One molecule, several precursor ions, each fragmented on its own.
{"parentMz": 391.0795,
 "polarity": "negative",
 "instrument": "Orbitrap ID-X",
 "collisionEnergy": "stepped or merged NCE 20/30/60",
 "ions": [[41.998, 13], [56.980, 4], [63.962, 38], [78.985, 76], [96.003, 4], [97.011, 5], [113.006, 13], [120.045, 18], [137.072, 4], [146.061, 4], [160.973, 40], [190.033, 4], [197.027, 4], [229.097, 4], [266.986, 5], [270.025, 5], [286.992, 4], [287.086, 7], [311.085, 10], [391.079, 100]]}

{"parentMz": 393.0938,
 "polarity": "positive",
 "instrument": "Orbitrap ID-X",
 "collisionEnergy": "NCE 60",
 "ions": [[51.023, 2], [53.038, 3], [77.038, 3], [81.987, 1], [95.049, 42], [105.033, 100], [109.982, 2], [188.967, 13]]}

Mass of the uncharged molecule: 392.0868 from 391.0795 as [M-H]-, 392.0865 from 393.0938 as [M+H]+.
Which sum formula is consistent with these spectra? C18H20N2O4S2. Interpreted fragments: from the [M-H]- precursor, 160.973 C5H5O2S2-; 120.045 C7H6NO-; 78.985 CH3O2S-; 63.962 O2S-; 41.998 CNO-. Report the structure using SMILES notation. CS(=O)(=O)c1csc(C(=O)N2CCC(NC(=O)c3ccccc3)CC2)c1.
